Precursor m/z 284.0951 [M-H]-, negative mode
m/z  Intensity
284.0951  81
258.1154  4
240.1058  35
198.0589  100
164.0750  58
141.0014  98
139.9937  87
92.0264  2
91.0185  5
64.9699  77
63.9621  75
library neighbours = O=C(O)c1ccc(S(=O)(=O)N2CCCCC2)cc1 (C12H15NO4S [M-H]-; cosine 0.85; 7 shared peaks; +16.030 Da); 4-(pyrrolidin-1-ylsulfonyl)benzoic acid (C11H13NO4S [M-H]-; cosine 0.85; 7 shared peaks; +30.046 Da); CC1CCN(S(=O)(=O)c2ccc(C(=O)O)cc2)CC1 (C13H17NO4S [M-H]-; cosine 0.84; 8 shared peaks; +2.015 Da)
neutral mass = 285.1035
candidate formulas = C13H19NO4S (-3.9 ppm), C10H21Cl2N3O2 (+4.5 ppm), C11H13F2N5O2 (-4.8 ppm); 15 CHNOPSFCl formulas within 5 ppm
formula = C13H19NO4S
precursor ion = C13H18NO4S-
fragments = 198.0589 C9H12NO2S-; 141.0014 C6H5O2S-; 139.9937 C6H4O2S-
rdbe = 5
class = Benzenoids > Benzene and substituted derivatives > Benzenesulfonamides
name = probenecid
smiles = CCCN(CCC)S(=O)(=O)c1ccc(C(=O)O)cc1
instrument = Orbitrap ID-X
collision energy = stepped or merged NCE 20/30/60
